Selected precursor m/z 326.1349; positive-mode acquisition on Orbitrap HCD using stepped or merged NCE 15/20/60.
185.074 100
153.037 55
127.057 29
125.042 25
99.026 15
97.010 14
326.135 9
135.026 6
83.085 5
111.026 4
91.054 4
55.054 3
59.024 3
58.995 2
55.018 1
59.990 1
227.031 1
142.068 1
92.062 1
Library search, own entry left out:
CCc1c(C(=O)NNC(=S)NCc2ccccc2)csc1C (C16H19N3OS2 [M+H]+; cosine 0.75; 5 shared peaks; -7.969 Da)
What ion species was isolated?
[M+H]+
Which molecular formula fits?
C15H23N3OS2
Formula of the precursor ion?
C15H24N3OS2+
Candidate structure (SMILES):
S=C(NNC(=O)c1csc(C)c1CC)NC1CCCCC1
